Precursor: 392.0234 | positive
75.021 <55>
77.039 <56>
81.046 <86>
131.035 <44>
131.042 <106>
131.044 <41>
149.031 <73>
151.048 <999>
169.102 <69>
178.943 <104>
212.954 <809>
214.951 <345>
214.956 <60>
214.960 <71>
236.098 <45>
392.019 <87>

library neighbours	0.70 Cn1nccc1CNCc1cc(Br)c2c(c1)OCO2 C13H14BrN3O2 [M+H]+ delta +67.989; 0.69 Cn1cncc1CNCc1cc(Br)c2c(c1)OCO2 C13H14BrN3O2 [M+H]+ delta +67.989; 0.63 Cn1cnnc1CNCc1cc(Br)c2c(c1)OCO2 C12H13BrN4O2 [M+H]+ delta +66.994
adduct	[M+H]+
neutral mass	391.0143
formula	C14H13BrF3N3O2
fragments	212.954 C8H6BrO2+; 151.048 C5H6F3N2+; 131.042 C5H5F2N2+
smiles	Cn1ncc(C(F)(F)F)c1CNCc1cc(Br)c2c(c1)OCO2
instrument	Bruker timsTOF Pro 2
collision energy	20/40/60 eV combined
ccs	207.6
